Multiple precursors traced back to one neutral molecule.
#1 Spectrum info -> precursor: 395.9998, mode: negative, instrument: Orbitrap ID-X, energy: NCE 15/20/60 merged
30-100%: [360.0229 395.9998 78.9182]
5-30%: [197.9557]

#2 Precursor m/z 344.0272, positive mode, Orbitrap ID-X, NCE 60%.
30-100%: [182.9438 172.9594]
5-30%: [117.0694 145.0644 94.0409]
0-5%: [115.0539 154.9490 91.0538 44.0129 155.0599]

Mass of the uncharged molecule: 361.0304 from 395.9998 as [M+Cl]-, 361.0305 from 344.0272 as [M+H-H2O]+.
- Which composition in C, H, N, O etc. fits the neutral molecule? C17H16BrNO3
- Which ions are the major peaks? from the [M+H-H2O]+ precursor, 182.9438 C7H4BrO+; 145.0644 C10H9O+; 117.0694 C9H9+; 115.0539 C9H7+; 94.0409 C6H6O+
- SMILES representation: c1ccc2c(c1)OCCC2(O)CNC(=O)c1cccc(Br)c1
